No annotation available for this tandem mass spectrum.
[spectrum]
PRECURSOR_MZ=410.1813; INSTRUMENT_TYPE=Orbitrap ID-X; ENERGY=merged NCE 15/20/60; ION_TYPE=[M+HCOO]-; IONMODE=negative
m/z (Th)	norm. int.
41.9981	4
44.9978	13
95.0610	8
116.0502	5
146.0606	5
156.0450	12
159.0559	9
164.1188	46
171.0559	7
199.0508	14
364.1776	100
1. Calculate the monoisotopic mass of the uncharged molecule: 365.1852
2. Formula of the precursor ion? C21H24N5O4-
3. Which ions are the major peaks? 364.1776 C20H22N5O2-; 199.0508 C11H7N2O2-; 171.0559 C10H7N2O-; 164.1188 C9H14N3-; 159.0559 C9H7N2O-; 156.0450 C10H6NO-; 146.0606 C9H8NO-; 95.0610 C5H7N2-
4. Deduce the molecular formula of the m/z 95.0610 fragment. C5H7N2-
5. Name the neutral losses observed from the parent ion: CH2O2 (formic acid from the adduct) to 364.1776
6. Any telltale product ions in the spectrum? 41.9981 = cyanate
7. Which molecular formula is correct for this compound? C20H23N5O2
8. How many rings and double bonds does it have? 12
9. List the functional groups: amide, benzene ring, indole, piperidine, pyrazole
10. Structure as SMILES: Cc1cc(C2CCCN(C(=O)Cn3cc(C(N)=O)c4ccccc43)C2)n[nH]1
